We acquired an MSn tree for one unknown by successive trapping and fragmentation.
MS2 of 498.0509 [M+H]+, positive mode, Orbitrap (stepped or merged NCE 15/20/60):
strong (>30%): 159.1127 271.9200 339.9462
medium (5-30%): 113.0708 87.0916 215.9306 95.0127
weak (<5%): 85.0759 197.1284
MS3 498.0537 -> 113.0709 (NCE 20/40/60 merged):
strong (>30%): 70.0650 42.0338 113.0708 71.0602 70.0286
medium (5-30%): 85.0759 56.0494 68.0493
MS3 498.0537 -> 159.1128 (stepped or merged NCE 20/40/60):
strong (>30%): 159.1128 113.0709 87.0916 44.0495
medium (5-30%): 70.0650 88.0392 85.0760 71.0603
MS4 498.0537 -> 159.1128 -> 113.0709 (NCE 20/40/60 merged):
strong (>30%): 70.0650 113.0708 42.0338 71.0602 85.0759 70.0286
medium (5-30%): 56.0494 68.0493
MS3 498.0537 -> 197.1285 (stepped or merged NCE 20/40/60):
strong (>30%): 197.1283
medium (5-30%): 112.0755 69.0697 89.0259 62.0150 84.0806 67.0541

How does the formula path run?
C19H21IN3O5+ -(C14H12INO4)-> C5H9N2O+
C19H21IN3O5+ -(C12H6INO3)-> C7H15N2O2+ -(C2H6O)-> C5H9N2O+
Q: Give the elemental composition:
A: C19H20IN3O5
Q: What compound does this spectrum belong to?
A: ethyl 4-[2-(2-furoylamino)-5-iodobenzoyl]-1-piperazinecarboxylate
Q: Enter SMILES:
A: CCOC(=O)N1CCN(C(=O)c2cc(I)ccc2NC(=O)c2ccco2)CC1
